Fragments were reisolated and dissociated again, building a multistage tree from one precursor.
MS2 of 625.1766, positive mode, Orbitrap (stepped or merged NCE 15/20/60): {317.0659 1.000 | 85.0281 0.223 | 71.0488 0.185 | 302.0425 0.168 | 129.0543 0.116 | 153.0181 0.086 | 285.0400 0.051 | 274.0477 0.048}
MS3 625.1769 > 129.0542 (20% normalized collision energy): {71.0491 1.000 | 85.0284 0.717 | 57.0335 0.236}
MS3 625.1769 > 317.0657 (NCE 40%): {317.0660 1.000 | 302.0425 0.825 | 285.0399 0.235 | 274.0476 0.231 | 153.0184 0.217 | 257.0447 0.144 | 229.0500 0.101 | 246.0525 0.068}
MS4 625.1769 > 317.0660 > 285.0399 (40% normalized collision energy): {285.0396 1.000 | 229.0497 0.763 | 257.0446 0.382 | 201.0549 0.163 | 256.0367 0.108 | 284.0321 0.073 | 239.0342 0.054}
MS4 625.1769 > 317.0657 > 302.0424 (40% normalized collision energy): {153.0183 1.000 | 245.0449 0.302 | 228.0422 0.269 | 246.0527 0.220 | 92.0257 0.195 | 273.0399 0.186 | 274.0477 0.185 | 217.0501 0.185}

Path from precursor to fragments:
C28H33O16+ -(C22H24O13)-> C6H9O3+
C28H33O16+ -(C12H20O9)-> C16H13O7+ -(CH4O)-> C15H9O6+
C28H33O16+ -(C12H20O9)-> C16H13O7+ -(CH3)-> C15H10O7+
{"adduct": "[M+H]+", "formula": "C28H32O16", "class": "Flavonoids / Flavonoid glycosides", "np_class": "Shikimates and Phenylpropanoids > Flavonoids", "smiles": "COc1cc(-c2oc3cc(O)cc(O)c3c(=O)c2OC2OC(COC3OC(C)C(O)C(O)C3O)C(O)C(O)C2O)ccc1O", "name": "Narcissoside", "reported_from": "Calendula officinalis, Ginkgo biloba, Artemisia capillaris and 44 more"}
